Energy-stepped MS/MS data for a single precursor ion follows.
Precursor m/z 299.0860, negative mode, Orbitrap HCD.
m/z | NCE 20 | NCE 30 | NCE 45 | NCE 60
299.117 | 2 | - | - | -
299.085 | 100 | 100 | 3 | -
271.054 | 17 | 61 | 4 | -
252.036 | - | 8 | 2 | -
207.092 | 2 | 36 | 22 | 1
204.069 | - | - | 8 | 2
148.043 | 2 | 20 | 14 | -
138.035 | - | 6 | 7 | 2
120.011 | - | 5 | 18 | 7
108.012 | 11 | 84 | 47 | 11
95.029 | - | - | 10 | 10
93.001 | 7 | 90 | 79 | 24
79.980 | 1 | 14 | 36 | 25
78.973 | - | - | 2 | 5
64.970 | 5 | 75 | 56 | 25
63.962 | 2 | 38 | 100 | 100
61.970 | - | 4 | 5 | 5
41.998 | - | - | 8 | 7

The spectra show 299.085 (C13H16FN2O3S-) as the strongest signal at low energy, with 63.962 (O2S-) taking its place at high energy.
Q: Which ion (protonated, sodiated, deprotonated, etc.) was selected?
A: [M-H]-
Q: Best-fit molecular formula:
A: C13H17FN2O3S
Q: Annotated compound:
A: N-[1-(4-FLUOROBENZOYL)PYRROLIDIN-3-YL]ETHANE-1-SULFONAMIDE
Q: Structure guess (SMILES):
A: CCS(=O)(=O)NC1CCN(C(=O)c2ccc(F)cc2)C1
